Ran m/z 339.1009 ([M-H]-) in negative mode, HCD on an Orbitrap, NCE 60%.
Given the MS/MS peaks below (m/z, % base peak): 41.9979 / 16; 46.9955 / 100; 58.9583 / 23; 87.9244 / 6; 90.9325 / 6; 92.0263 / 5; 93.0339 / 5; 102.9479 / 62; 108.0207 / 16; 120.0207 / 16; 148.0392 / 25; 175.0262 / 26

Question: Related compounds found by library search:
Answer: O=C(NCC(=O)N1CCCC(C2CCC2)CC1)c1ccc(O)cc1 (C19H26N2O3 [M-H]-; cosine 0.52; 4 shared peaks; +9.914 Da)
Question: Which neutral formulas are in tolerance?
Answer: C13H22FO7P (-1.6 ppm), C11H13F5N6O (+3.2 ppm), C15H20N2O5S (-3.3 ppm); 42 CHNOPSFCl formulas within 5 ppm
Question: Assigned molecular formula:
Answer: C15H20N2O5S
Question: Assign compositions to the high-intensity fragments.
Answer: 175.0262 C9H5NO3-, 148.0392 C8H6NO2-, 46.9955 CH3S-
